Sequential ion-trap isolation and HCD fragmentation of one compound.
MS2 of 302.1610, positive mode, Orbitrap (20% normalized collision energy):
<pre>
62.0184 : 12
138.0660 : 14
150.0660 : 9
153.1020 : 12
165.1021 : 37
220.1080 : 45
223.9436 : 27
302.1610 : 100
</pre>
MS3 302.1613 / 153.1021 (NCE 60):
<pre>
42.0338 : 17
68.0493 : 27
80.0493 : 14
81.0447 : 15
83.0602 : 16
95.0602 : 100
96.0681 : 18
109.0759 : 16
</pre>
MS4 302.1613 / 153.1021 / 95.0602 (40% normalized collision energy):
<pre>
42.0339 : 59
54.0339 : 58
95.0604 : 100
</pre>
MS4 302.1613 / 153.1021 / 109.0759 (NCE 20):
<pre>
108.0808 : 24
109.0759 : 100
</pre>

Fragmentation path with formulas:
C15H20N5O2+, minus C7H7N3O gives C8H13N2O+, minus C3H6O gives C5H7N2+
C15H20N5O2+, minus C7H7N3O gives C8H13N2O+, minus C2H4O gives C6H9N2+
ADDUCT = [M+H]+
FORMULA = C15H19N5O2
SMILES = Cc1nnccc1C(=O)NCC1(c2cnn(C)c2)CCCO1
